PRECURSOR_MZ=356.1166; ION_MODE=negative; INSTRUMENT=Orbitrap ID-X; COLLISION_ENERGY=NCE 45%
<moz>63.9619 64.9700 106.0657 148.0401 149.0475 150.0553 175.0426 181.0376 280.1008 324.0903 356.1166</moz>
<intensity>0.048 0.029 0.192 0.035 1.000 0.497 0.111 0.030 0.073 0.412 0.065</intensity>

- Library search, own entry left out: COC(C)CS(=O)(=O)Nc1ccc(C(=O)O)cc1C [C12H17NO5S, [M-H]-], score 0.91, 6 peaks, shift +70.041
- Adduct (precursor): [M-H]-
- Formula: C16H23NO6S
- Moieties: carboxylic acid; methoxy; aniline nitrogen; sulfonamide; benzene ring
- Molecular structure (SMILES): O(C)C(CS(=O)(=O)Nc1ccc(C(=O)O)cc1C)C1CCOCC1
- Name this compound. 4-[2-methoxy-2-(oxan-4-yl)ethanesulfonamido]-3-methylbenzoic acid
